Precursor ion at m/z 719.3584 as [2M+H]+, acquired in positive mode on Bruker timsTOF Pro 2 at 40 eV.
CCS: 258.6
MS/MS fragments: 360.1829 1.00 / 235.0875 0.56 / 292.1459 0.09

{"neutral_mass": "359.1746", "formula": "C21H21N5O", "smiles": "Cc1nc2cc(C(=O)NCCCn3cccn3)ccc2n1-c1ccccc1"}
